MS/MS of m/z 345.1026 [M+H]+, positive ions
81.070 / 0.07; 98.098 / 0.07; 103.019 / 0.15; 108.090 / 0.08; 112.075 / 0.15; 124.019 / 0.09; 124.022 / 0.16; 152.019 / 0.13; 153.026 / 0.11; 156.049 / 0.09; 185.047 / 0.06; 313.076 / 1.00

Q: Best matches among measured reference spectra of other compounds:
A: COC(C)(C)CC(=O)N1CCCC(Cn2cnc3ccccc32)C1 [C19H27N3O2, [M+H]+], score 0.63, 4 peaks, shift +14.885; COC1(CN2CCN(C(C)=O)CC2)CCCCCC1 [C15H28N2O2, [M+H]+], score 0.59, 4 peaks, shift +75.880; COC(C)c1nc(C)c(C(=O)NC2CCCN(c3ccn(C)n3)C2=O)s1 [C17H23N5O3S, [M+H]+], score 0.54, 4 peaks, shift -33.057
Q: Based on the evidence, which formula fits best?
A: C16H16N4O3S
Q: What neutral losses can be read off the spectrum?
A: CH4O (methanol) to 313.076
Q: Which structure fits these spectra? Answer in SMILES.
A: COC(C)c1nc(C)c(-c2nc(-c3ccc(C(N)=O)cc3)no2)s1
Q: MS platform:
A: Bruker timsTOF Pro 2
Q: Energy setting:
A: 20/40/60 eV combined
Q: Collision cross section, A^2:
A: 184.3
